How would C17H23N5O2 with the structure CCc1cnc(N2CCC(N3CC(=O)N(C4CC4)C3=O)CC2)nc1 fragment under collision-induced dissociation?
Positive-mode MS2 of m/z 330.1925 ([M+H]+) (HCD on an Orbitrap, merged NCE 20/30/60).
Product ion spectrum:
m/z  intensité
72.0805  133
91.0539  175
105.0695  61
107.0488  70
108.0441  155
110.0963  22
119.0489  87
121.0645  69
125.0395  22
129.0696  34
131.0854  31
146.0724  156
150.0912  101
161.0960  1000
232.1696  47
262.1239  34
